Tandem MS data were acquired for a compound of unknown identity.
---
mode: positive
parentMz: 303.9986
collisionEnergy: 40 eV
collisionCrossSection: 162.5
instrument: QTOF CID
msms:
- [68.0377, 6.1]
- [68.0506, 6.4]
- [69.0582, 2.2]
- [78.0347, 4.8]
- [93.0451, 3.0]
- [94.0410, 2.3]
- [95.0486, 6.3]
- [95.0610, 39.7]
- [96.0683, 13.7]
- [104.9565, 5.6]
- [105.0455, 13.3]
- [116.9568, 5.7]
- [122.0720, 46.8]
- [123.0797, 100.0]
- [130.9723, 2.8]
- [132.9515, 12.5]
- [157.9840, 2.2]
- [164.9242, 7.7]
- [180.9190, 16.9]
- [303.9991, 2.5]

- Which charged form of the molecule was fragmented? [M+H]+
- Candidate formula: C10H10ClN3O2S2
- Structure, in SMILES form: c1(Cl)ccsc1S(=O)(=O)N1CCCc2n[nH]cc21
